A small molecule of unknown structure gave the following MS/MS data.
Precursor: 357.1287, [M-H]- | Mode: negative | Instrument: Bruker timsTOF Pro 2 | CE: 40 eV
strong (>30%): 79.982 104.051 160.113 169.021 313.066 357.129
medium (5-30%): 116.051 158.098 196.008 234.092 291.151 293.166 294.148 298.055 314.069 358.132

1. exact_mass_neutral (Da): 358.1351
2. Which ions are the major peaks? 313.066 C16H13N2O3S-, 234.092 C16H12NO-, 169.021 C7H7NO2S-, 160.113 C11H14N-, 158.098 C11H12N-, 116.051 C8H6N-, 104.051 C7H6N-, 79.982 H2NO2S-
3. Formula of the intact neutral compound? C19H22N2O3S
4. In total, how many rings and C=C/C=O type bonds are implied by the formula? 10
5. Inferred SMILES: Cc1ccc(S(N)(=O)=O)c(C(=O)N2CC(C(C)C)c3ccccc32)c1
